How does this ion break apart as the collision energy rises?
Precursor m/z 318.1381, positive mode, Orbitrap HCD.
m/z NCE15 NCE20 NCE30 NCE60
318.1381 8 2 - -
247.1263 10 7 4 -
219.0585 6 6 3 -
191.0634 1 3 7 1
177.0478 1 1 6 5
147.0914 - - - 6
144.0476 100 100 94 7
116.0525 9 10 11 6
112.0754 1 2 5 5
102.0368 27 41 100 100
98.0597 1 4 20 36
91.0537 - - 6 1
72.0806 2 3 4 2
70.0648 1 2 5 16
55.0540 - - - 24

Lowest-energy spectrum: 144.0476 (C6H10NOS+) on top. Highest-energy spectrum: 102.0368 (C4H8NS+) on top.
ADDUCT	[M+H]+
FRAGMENTS	144.0476 C6H10NOS+; 116.0525 C5H10NS+; 102.0368 C4H8NS+; 98.0597 C5H8NO+; 70.0648 C4H8N+; 55.0540 C4H7+
FORMULA	C15H19N5OS
SMILES	Cc1ccc(-n2nnnc2SCC(=O)N2CCCC2)cc1C
